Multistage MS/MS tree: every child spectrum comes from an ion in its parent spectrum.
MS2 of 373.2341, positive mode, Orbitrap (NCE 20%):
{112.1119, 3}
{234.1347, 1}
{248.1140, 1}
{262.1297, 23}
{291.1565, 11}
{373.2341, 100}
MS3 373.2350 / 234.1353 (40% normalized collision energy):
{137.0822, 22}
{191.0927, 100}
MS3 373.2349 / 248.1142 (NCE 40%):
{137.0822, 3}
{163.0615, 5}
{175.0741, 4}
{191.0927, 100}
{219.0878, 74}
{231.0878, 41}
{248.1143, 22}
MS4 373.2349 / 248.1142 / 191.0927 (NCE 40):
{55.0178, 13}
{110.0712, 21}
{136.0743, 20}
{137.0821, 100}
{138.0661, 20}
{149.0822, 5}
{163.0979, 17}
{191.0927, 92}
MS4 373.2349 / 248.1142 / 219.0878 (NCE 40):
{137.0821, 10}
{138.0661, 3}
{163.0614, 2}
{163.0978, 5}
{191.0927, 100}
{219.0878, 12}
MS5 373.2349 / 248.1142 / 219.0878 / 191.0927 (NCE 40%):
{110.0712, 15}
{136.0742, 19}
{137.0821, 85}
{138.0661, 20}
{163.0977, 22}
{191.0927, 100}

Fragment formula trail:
C19H29N6O2+, minus C8H13NO gives C11H16N5O+
C19H29N6O2+, minus C8H15N gives C11H14N5O2+, minus C2H3NO gives C9H11N4O+
C19H29N6O2+, minus C8H15N gives C11H14N5O2+, minus CH3N gives C10H11N4O2+, minus CO gives C9H11N4O+
{"adduct": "[M+H]+", "formula": "C19H28N6O2", "smiles": "O=C(Nc1cnc(N2CCNCC2)nc1)C1CC(=O)N(C2CCCCC2)C1"}
